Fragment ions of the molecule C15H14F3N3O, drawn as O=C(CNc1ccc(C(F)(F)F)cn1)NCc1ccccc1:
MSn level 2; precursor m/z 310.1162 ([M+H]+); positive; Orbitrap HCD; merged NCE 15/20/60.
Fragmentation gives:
w (0-5%)	148.0368 [C6H5F3N+],310.1168 [C15H15F3N3O+]
m (5-30%)	91.0540 [C7H7+],164.0318
s (30-100%)	175.0478 [C7H6F3N2+],203.0426 [C8H6F3N2O+]
